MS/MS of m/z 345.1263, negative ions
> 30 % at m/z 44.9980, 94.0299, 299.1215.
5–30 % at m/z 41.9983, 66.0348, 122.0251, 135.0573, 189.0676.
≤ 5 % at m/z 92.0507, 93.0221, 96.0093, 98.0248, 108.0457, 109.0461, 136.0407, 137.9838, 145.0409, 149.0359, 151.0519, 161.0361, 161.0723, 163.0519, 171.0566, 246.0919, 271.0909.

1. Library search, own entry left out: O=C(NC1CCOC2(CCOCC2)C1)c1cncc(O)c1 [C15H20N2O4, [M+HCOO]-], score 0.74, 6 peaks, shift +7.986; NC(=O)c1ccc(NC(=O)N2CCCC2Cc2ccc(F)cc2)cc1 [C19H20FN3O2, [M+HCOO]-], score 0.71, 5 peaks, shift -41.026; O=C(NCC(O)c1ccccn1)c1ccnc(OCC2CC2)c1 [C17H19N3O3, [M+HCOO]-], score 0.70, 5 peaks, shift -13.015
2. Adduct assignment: [M+HCOO]-
3. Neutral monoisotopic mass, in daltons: 300.1274
4. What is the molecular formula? C17H17FN2O2
5. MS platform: Orbitrap ID-X
6. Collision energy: 60% (normalized)
